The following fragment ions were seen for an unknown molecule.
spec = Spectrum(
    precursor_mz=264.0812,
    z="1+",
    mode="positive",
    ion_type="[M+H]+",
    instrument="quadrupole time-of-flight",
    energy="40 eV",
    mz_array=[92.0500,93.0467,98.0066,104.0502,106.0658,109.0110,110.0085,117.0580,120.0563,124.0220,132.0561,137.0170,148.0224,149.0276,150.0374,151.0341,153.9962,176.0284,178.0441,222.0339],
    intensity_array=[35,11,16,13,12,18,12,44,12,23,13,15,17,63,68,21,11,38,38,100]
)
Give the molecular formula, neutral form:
C12H13N3O2S
Give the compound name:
2-[2-(1-propyl-1H-pyrazol-5-yl)ethenyl]-1,3-thiazole-5-carboxylic acid
Deduced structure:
CCCn1nccc1C=Cc1ncc(C(=O)O)s1
